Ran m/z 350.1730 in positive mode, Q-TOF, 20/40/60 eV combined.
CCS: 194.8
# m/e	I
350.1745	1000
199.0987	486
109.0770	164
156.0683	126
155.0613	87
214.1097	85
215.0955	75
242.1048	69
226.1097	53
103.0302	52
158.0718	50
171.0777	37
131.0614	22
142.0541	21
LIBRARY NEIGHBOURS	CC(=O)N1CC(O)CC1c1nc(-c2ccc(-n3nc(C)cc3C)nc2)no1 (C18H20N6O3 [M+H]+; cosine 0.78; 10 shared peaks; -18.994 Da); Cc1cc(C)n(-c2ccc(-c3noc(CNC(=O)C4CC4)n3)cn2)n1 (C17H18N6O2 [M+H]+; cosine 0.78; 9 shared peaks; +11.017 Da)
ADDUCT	[M+H]+
CANDIDATE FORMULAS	C20H22F3NO (+1.1 ppm), C18H19N7O (+1.8 ppm), C15H29ClN3O2P (-8.2 ppm); 49 CHNOPSFCl formulas within 10 ppm
FORMULA	C18H19N7O
RDBE	13
SMILES	Cc1cc(C)n(Cc2nc(-c3ccc(-n4nc(C)cc4C)nc3)no2)n1
